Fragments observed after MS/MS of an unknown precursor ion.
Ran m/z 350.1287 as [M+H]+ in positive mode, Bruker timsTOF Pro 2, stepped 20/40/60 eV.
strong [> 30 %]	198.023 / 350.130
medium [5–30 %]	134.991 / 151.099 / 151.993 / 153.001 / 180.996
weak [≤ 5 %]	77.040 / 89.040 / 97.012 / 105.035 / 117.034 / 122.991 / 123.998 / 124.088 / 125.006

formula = C15H19N5O3S
smiles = CCc1nnc2n1CCN(C(=O)c1ccc(C)c(S(N)(=O)=O)c1)C2
